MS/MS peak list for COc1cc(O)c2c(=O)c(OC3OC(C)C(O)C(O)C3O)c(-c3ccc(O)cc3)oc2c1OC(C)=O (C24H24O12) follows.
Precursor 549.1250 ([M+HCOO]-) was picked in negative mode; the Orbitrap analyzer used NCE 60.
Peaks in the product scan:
* Mz:255.029 | relInt:11
* Mz:271.023 | relInt:28
* Mz:272.031 | relInt:5
* Mz:282.015 | relInt:3
* Mz:299.018 | relInt:100
* Mz:300.026 | relInt:23
* Mz:314.042 | relInt:5
* Mz:341.028 | relInt:5
